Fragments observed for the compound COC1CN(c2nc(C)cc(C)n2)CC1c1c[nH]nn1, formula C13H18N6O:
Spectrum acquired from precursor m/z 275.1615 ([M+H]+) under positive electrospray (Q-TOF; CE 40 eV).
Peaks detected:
strong (>30%): 174.1031 [C10H12N3+] 148.0876 [C8H10N3+] 136.0874 [C7H10N3+] 107.0607 [C6H7N2+] 186.1028 [C11H12N3+]
medium (5-30%): 92.0498 [C6H6N+] 80.0500 [C5H6N+] 188.1185 [C11H14N3+]
